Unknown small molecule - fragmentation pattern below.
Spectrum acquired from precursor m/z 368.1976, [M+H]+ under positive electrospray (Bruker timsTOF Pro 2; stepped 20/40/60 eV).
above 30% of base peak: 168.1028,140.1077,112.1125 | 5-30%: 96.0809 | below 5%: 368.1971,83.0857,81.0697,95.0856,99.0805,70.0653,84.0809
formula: C21H25N3O3
smiles: c1ccnc(COc2cccc(NC(=O)CN3CCCCCCC3=O)c2)c1
